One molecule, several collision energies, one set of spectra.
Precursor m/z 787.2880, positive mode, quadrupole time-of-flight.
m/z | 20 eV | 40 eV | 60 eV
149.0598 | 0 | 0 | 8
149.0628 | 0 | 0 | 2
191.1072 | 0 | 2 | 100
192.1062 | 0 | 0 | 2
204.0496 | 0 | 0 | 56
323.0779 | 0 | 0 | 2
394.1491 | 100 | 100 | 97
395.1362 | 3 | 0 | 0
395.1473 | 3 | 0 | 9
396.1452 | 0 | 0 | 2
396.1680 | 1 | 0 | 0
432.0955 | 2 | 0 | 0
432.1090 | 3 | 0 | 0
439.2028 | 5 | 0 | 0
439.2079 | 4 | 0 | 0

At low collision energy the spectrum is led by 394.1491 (C18H19F3N5O2+); at high energy, 191.1072 (C12H15O2+) takes over.
ADDUCT	[2M+H]+
FRAGMENTS	394.1491 C18H19F3N5O2+; 204.0496 C6H5F3N5+; 191.1072 C12H15O2+
FORMULA	C18H18F3N5O2
SMILES	CC(C)C(Nc1ccc2nnc(C(F)(F)F)n2n1)c1ccc2c(c1)OCCO2
